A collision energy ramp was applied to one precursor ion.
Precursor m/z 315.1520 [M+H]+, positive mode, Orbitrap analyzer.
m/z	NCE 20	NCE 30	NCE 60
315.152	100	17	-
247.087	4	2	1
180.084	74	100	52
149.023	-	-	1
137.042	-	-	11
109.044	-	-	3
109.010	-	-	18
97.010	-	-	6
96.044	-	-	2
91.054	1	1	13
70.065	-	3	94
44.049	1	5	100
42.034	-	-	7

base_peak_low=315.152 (C18H23N2OS+); base_peak_high=44.049 (C2H6N+)
FRAGMENTS: 180.084 C10H14NS+; 137.042 C8H9S+; 109.010 C6H5S+; 91.054 C7H7+; 70.065 C4H8N+; 44.049 C2H6N+
FORMULA: C18H22N2OS
SMILES: O=C(CN1CCC(c2cccs2)CC1)NCc1ccccc1
